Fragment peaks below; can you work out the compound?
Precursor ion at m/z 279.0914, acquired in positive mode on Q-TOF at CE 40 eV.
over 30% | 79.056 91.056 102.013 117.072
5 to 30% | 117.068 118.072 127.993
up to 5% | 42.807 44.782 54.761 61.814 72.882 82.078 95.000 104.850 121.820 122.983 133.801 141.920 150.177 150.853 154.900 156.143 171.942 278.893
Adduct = [M+H]+
Formula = C12H14N4O2S
Smiles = O=C(Nc1cnns1)NC(CO)Cc1ccccc1
Name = 1-[(2R)-1-hydroxy-3-phenylpropan-2-yl]-3-(1,2,3-thiadiazol-5-yl)urea
